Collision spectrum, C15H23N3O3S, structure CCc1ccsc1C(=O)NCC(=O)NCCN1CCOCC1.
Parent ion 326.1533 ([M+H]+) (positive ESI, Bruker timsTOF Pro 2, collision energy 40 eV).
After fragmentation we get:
intense (above 30% of base peak): 139.021 [C7H7OS+], 97.011 [C5H5S+]
moderate (5-30%): 135.064, 131.117 [C6H15N2O+], 137.060, 137.077
